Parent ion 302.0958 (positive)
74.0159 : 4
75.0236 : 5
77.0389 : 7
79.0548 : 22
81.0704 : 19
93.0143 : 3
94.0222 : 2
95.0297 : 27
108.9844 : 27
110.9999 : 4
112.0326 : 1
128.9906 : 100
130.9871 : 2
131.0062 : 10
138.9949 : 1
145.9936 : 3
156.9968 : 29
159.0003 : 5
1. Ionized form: [M+H]+
2. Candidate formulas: C14H17ClFNO3 (+1.4 ppm), C23H11N (-2.1 ppm), C16H16NO3P (+5.8 ppm), C10H21FNO4PS (-9.2 ppm); 44 CHNOPSFCl formulas within 10 ppm
3. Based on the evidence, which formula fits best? C14H17ClFNO3
4. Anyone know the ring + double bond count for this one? 6
5. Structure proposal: CC(CO)(NC(=O)COc1ccc(Cl)c(F)c1)C1CC1
6. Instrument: Bruker timsTOF Pro 2
7. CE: 60 eV
8. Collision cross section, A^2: 170.8
